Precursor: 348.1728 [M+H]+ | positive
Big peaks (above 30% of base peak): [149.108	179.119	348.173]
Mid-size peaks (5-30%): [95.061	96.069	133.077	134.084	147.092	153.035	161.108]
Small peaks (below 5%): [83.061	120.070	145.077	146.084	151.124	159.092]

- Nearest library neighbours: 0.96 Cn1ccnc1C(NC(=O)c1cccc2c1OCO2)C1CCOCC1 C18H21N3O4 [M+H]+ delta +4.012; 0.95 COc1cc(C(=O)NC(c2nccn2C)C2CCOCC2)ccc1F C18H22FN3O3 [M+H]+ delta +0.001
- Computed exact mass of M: 347.1645
- Formulas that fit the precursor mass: C11H28ClFN5O2P (+0.6 ppm), C18H22FN3O3 (+2.9 ppm), C18H25N3O2S (-3.5 ppm), C10H26FN5O5S (+4.8 ppm); 52 CHNOPSFCl formulas within 10 ppm
- Anyone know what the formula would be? C18H22FN3O3
- Main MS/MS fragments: 153.035 C8H6FO2+; 134.084 C8H10N2+; 96.069 C5H8N2+
- Which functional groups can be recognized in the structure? amide; methoxy; benzene ring; imidazole; aryl fluoride
- Structure, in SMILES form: COc1cccc(C(=O)NC(c2nccn2C)C2CCOCC2)c1F
- Which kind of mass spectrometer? Bruker timsTOF Pro 2
- CE: 20/40/60 eV combined
- Collision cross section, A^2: 183.9
